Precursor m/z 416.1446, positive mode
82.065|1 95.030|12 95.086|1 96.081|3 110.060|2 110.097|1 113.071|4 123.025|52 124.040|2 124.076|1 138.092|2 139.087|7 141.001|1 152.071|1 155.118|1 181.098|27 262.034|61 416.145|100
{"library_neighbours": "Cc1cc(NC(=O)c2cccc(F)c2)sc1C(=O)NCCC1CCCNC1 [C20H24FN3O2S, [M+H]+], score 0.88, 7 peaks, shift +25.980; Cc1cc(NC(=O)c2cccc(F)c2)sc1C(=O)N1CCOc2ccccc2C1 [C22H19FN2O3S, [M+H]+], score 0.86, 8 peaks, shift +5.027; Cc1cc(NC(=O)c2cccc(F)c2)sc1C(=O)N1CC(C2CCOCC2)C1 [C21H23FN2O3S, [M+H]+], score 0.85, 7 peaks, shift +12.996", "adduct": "[M+H]+", "neutral_mass": "415.1366", "formula": "C21H22FN3O3S", "fragments": "262.034 C13H9FNO2S+; 123.025 C7H4FO+; 96.081 C6H10N+; 95.030 C6H4F+", "smiles": "Cc1cc(NC(=O)c2cccc(F)c2)sc1C(=O)N1CCC2(CC1)CNC(=O)C2", "instrument": "Bruker timsTOF Pro 2", "collision_energy": "20/40/60 eV combined", "ccs": "208.8"}
